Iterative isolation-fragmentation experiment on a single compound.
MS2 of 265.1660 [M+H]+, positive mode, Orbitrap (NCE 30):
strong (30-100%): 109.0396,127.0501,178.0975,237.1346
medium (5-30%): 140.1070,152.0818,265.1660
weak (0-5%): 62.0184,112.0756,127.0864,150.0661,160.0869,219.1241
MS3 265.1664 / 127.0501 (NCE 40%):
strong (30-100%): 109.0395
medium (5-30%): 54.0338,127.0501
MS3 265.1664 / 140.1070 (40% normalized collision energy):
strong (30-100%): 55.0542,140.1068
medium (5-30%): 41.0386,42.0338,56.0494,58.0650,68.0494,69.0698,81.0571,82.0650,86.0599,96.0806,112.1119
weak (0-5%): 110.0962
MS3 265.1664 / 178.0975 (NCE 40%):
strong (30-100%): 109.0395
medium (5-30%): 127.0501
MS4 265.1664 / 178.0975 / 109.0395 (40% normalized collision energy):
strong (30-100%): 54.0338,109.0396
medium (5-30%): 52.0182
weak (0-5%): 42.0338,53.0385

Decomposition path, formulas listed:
C13H21N4O2+, minus C5H7N3O gives C8H14NO+
C13H21N4O2+, minus C4H9NO gives C9H12N3O+, minus C4H7N gives C5H5N2O+
Formula	C13H20N4O2
Smiles	Cn1ccc(C(=O)N2CCC(N3CCOCC3)C2)n1
